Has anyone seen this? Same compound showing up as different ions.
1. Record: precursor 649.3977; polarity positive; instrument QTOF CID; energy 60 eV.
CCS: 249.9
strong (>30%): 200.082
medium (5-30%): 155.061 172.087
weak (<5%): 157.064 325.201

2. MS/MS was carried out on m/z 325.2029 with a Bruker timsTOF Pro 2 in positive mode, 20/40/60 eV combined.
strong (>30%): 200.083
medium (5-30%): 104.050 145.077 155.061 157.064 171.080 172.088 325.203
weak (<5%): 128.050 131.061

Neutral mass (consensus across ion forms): 324.1952 from 649.3977 as [2M+H]+, 324.1956 from 325.2029 as [M+H]+
Formula: C19H24N4O
Fragments: from the [M+H]+ precursor, 200.083 C11H10N3O+, 172.088 C10H10N3+, 157.064 C11H9O+, 155.061 C10H7N2+, 145.077 C9H9N2+
Smiles: Cn1cc(Nc2cccc(C(=O)N(C3CCCC3)C3CC3)c2)cn1
Name: N-cyclopentyl-N-cyclopropyl-3-[(1-methyl-1H-pyrazol-4-yl)amino]benzamide
